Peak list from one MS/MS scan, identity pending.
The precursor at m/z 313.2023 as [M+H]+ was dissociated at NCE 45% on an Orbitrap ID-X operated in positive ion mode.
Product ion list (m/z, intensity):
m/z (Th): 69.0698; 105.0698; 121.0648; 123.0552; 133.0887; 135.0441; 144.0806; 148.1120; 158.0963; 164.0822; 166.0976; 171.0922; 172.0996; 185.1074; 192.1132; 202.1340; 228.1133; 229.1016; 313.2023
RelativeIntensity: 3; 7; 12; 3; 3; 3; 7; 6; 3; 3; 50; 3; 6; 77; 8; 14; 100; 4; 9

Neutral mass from [M+H]+: 313.2023 - 1.0073 = 312.1950 Da.
10 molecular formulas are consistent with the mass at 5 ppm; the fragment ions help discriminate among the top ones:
C18H24N4O 0.0 ppm, 98%
C8H22F2N10O +1.3 ppm, 71%
C10H28N6O3S +2.1 ppm, 58%
Fragments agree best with C18H24N4O, which has 9 rings plus double bonds and a 0.0 ppm error.
Annotated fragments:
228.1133 C13H14N3O+, loss of C5H11N
202.1340 C12H16N3+, loss of C6H9NO
185.1074 C12H13N2+, loss of C6H12N2O
172.0996 C11H12N2+, loss of C7H13N2O
105.0698 C8H9+, loss of C10H16N4O
The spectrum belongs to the C18H24N4O compound Cn1nccc1-c1ccc(CCNC(=O)NC2CCCC2)cc1.
